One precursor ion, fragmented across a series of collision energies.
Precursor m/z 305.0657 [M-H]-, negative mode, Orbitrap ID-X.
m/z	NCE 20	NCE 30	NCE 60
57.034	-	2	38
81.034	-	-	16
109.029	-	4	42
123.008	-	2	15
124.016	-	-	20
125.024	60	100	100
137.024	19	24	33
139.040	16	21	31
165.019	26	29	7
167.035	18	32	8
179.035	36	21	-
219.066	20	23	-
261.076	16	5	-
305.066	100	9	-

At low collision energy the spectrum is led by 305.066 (C15H13O7-); at high energy, 125.024 (C6H5O3-) takes over.
1. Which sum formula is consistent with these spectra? C15H14O7
2. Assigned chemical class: Phenylpropanoids and polyketides > Flavonoids > Flavans
3. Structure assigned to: (-)-Epigallocatechin
4. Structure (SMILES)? Oc1cc(O)c2c(c1)OC(c1cc(O)c(O)c(O)c1)C(O)C2
